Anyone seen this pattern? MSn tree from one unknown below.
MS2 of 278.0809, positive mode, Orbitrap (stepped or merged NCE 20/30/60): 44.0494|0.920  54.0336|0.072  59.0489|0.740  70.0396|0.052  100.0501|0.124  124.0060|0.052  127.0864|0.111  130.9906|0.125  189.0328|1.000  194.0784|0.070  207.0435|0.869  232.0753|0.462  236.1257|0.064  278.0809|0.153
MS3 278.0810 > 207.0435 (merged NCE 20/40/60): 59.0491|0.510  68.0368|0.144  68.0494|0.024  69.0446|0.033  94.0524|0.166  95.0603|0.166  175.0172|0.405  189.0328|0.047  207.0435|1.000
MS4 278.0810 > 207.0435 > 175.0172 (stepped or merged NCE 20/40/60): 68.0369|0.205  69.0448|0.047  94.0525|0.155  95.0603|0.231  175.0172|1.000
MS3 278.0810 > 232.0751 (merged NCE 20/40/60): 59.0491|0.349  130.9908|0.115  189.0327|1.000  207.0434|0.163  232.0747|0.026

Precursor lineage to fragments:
C9H16N3O5S+ -(CH2O2)-> C8H14N3O3S+
1. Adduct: [M+H]+
2. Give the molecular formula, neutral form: C9H15N3O5S
3. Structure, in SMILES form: COCCn1cc(S(=O)(=O)N(C)CC(=O)O)cn1
